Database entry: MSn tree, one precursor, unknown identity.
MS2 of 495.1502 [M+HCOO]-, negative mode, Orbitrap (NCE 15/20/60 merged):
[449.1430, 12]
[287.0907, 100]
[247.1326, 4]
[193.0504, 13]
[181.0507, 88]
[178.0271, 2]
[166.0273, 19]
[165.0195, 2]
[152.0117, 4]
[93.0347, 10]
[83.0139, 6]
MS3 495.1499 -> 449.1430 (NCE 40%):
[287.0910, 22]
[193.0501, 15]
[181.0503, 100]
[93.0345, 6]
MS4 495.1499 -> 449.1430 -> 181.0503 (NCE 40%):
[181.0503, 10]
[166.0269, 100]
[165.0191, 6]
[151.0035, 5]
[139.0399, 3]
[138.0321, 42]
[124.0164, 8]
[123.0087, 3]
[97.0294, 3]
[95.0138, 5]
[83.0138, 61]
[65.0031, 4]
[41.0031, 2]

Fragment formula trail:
C23H27O12- -(CH2O2)-> C22H25O10- -(C13H16O6)-> C9H9O4-
Formula	C22H26O10
Smiles	c1(OC)ccc(CCC(=O)c2c(O)cc(O)cc2OC2OC(CO)C(O)C(O)C2O)cc1
Name	4-Methoxyphlorizin
Reported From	Iryanthera sagotiana
